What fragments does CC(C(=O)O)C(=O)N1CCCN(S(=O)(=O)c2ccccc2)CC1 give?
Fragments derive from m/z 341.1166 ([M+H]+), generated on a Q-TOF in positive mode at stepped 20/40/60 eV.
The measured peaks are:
over 30%: m/z 323.1068 [C15H19N2O4S+]; 267.0803 [C12H15N2O3S+]; 141.0014 [C6H5O2S+]; 77.0388 [C6H5+]
5 to 30%: m/z 239.0491 [C10H11N2O3S+]; 126.0794 [C6H10N2O+]; 83.0130 [C4H3O2+]
